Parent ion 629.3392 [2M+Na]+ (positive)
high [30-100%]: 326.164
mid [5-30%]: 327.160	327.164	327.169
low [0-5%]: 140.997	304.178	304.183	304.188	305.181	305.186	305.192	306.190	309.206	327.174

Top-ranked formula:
C17H22FN3O
Composition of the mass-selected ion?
C34H44F2N6NaO2+
Instrument:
Bruker timsTOF Pro 2
Energy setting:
40 eV
CCS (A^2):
245.6
